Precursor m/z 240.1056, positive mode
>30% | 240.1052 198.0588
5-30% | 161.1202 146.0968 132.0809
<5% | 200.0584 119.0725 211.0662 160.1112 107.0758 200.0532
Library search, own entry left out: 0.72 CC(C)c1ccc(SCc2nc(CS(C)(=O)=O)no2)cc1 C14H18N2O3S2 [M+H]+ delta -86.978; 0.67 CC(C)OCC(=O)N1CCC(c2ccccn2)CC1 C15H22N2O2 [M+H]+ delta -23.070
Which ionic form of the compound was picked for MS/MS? [M+H-CH3OH]+
How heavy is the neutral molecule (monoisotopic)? 271.1242
Formula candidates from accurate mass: C13H21NO3S (+1.2 ppm), C11H23F2NS2 (+2.0 ppm), C10H20ClF2N3O (-6.5 ppm); 16 CHNOPSFCl formulas within 10 ppm
What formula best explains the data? C13H21NO3S
Annotate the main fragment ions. 198.0588 C9H12NO2S+; 161.1202 C11H15N+; 146.0968 C10H12N+; 132.0809 C9H10N+
What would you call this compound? 3-methanesulfonyl-N-(1-methoxybutan-2-yl)-4-methylaniline
Q: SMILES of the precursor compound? CCC(COC)Nc1ccc(C)c(S(C)(=O)=O)c1
Instrument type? Bruker timsTOF Pro 2
Which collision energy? 20 eV
Collision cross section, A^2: 157.3
